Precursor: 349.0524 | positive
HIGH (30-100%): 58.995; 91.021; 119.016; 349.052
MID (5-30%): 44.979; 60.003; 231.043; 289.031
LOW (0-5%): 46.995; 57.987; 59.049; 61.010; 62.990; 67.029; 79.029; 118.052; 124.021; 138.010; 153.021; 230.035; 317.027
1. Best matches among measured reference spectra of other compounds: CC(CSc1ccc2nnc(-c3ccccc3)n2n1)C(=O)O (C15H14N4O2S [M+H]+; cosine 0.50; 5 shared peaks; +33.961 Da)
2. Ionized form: [M+H]+
3. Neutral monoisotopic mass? 348.0448
4. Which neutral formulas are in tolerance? C15H13ClN4O2S (+1.0 ppm), C9H17FN2O7S2 (-2.9 ppm), C12H11ClF2N4O4 (+4.1 ppm); 67 CHNOPSFCl formulas within 5 ppm
5. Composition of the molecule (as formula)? C15H13ClN4O2S
6. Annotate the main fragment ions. 289.031 C13H10ClN4S+, 231.043 C11H8ClN4+, 119.016 C4H7O2S+, 91.021 C3H7OS+, 58.995 C2H3S+
7. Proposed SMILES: S(c1ccc2nnc(-c3ccc(Cl)cc3)n2n1)C(C)C(=O)OC
8. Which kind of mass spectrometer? Orbitrap ID-X, MSn scans merged into one pseudo-MS2
9. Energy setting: NCE 20/30/40/60 merged
